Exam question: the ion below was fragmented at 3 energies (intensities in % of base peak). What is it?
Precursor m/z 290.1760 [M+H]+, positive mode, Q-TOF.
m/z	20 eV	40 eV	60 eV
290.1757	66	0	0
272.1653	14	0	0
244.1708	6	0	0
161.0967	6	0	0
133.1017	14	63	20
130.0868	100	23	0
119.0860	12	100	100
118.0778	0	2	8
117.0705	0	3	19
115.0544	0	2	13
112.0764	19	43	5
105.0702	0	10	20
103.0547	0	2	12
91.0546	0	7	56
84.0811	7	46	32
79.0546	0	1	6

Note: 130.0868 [C6H12NO2+] is the top peak at low CE, replaced by 119.0860 [C9H11+] once the energy is high.
- Predicted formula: C17H23NO3
- Structure, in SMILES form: Cc1cc(C)cc(CCC(=O)N2CCCC(C(=O)O)C2)c1
